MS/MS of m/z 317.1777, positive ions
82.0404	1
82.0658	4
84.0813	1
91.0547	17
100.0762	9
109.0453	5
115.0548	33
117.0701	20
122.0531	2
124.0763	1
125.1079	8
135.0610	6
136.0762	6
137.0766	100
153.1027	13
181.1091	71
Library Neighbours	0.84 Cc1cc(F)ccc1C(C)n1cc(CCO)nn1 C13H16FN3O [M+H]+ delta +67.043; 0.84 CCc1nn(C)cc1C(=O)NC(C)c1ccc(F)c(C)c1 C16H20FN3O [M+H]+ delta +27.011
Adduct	[M+H]+
Formula	C17H21FN4O
Fragments	181.1091 C8H13N4O+; 137.0766 C9H10F+; 135.0610 C9H8F+; 117.0701 C9H9+; 115.0548 C9H7+; 109.0453 C7H6F+; 100.0762 C5H10NO+; 91.0547 C7H7+
Diagnostic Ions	109.0453 = fluorobenzyl, 91.0547 = benzyl/tropylium
Rdbe	9
Name	1-({1-[(1S)-1-(4-fluoro-2-methylphenyl)ethyl]-1H-1,2,3-triazol-4-yl}methyl)piperidin-2-one
Smiles	Cc1cc(F)ccc1C(C)n1cc(CN2CCCCC2=O)nn1
Instrument	Bruker timsTOF Pro 2
Collision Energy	stepped 20/40/60 eV
Ccs	177.7
